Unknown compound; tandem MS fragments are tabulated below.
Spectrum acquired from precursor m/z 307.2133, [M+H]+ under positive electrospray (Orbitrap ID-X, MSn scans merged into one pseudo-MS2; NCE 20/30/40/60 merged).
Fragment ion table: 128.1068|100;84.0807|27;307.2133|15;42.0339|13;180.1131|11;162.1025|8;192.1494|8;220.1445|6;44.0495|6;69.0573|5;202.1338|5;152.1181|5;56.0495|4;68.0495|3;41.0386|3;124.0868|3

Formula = C16H26N4O2
Smiles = CC(C)(C(=O)Nc1cc(C2CCCC2)[nH]n1)N1CCOCC1
